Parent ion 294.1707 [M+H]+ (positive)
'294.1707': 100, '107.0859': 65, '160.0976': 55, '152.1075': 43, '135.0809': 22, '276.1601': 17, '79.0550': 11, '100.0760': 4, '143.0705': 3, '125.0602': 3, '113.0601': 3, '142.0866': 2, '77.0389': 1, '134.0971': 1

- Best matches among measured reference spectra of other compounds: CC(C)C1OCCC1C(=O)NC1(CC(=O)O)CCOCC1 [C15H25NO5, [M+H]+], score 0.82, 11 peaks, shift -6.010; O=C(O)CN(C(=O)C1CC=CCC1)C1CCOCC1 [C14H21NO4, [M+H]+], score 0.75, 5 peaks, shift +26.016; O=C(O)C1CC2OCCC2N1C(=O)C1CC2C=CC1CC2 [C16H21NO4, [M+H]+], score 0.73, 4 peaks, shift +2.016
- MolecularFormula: C16H23NO4
- Which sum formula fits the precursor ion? C16H24NO4+
- Groups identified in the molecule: carboxylic acid, amide
- Proposed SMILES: C1COCCC1(CC(=O)O)NC(=O)C1CC2C=CC1CC2
- Which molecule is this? rac-2-{4-[(1R,2R,4R)-bicyclo[2.2.2]oct-5-ene-2-amido]oxan-4-yl}acetic acid
- Instrument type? Bruker timsTOF Pro 2
- CE: 20 eV
- Collision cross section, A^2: 165.6
